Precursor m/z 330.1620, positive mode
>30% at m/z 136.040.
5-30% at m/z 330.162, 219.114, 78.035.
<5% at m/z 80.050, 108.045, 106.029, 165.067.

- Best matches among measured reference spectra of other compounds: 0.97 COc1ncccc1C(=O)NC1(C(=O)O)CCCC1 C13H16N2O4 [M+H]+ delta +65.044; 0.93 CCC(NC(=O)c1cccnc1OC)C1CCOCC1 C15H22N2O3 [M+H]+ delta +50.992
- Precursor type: [M+H]+
- Mass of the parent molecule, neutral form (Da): 329.1540
- Which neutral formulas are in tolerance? C18H20FN3O2 (+2.3 ppm), C18H23N3OS (-4.4 ppm), C13H23N5O3S (+7.8 ppm); 43 CHNOPSFCl formulas within 10 ppm
- Suggest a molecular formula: C18H20FN3O2
- In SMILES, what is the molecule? COc1ncccc1C(=O)N1CCC(Nc2ccc(F)cc2)CC1
- Instrument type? Bruker timsTOF Pro 2
- Which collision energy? 20/40/60 eV combined
- Collision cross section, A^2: 173.3
